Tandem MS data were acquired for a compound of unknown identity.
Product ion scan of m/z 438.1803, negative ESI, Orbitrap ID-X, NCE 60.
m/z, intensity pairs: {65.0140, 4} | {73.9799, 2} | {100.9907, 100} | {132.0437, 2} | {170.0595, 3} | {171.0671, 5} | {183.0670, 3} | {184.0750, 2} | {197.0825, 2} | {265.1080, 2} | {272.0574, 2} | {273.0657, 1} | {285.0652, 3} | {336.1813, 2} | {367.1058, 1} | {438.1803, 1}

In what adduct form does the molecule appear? [M-H]-. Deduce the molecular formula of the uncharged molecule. C22H26ClN7O. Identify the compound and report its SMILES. O=C(C1CCCN(c2ccc3[nH]c(C4(n5cc(Cl)cn5)CC4)nc3n2)C1)N1CCCC1.
